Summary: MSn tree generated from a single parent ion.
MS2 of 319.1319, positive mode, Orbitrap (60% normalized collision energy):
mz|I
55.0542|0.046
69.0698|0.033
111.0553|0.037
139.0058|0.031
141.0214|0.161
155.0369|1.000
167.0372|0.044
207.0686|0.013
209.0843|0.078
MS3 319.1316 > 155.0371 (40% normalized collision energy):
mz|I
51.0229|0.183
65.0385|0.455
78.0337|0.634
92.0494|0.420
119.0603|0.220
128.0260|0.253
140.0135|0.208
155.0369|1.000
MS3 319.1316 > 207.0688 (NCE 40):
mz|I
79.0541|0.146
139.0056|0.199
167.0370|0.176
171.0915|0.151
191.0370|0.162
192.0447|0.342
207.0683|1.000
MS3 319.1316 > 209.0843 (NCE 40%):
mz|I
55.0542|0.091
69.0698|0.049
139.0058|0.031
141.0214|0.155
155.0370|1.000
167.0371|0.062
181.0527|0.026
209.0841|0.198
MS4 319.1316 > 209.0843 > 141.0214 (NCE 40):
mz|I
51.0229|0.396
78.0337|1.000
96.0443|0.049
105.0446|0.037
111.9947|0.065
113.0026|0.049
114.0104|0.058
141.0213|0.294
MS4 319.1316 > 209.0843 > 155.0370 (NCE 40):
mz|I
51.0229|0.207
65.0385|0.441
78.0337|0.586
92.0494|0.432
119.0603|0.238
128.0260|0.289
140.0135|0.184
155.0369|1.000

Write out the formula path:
C16H20ClN4O+ -(C9H12N2O)-> C7H8ClN2+
C16H20ClN4O+ -(C5H8N2O)-> C11H12ClN2+
C16H20ClN4O+ -(C5H6N2O)-> C11H14ClN2+ -(C5H8)-> C6H6ClN2+
C16H20ClN4O+ -(C5H6N2O)-> C11H14ClN2+ -(C4H6)-> C7H8ClN2+
Adduct:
[M+H]+
Which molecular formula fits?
C16H19ClN4O
SMILES:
Cc1cnc(OCC2CCCN(c3ccncc3Cl)C2)nc1
